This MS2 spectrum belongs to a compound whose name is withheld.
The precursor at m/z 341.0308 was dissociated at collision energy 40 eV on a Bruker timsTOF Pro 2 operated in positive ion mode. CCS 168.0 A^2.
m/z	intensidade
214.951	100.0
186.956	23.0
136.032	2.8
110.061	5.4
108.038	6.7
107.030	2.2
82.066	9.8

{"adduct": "[M+H]+", "formula": "C14H14BrFN2O2", "smiles": "CCc1nc(CNC(=O)c2c(F)ccc(Br)c2C)co1", "name": "3-bromo-N-[(2-ethyl-1,3-oxazol-4-yl)methyl]-6-fluoro-2-methylbenzamide"}
